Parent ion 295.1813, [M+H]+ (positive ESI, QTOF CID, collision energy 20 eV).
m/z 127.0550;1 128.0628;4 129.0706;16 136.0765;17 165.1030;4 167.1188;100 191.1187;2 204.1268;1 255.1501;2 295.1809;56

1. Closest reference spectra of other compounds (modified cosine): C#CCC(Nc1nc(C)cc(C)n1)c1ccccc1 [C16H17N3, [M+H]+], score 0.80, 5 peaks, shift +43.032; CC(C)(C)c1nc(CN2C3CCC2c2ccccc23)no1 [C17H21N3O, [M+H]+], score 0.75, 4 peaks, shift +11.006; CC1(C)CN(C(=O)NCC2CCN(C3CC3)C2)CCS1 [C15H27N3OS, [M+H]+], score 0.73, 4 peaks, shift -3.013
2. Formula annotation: C19H22N2O
3. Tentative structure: C#CCC(NCc1ncc(C)c(OC)c1C)c1ccccc1
4. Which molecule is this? [(4-methoxy-3,5-dimethylpyridin-2-yl)methyl](1-phenylbut-3-yn-1-yl)amine
